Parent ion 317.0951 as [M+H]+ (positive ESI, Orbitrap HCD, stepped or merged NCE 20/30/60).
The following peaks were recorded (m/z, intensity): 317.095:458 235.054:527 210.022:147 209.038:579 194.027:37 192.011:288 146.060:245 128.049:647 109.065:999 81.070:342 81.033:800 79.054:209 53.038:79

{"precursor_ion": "C16H17N2O3S+", "formula": "C16H16N2O3S", "rdbe": "10", "smiles": "CC(Cc1ccoc1)NS(=O)(=O)c1cccc2cccnc12"}
